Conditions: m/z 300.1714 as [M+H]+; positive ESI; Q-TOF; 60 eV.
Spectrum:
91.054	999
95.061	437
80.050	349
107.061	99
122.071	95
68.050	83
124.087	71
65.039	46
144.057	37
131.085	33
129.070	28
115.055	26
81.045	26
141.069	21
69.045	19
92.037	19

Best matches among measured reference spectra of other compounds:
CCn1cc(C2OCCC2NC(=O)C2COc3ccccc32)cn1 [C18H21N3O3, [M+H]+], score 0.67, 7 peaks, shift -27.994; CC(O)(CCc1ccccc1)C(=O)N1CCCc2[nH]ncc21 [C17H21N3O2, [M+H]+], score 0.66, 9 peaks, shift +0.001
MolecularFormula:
C17H21N3O2
Main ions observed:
144.057 C8H6N3+; 124.087 C6H10N3+; 122.071 C6H8N3+; 107.061 C6H7N2+; 95.061 C5H7N2+; 91.054 C7H7+; 80.050 C5H6N+; 68.050 C4H6N+
Give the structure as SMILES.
CC(O)(CCc1ccccc1)C(=O)N1CCc2[nH]ncc2C1
